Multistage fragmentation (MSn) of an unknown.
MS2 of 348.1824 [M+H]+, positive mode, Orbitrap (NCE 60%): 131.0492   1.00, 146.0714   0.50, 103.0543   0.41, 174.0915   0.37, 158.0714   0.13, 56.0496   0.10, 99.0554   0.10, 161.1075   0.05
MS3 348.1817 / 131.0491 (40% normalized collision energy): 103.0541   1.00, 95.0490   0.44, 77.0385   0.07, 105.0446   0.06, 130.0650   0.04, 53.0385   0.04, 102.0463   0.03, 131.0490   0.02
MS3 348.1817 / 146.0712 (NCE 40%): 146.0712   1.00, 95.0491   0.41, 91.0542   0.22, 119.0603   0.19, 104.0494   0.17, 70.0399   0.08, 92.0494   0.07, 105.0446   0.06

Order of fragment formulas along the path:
C20H22N5O+, minus C11H15N5 gives C9H7O+
C20H22N5O+, minus C12H14N2O gives C8H8N3+
{"formula": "C20H21N5O", "smiles": "N1(Cc2ncnn2-c2ccccc2)CCNC(=O)CC1c1ccccc1"}
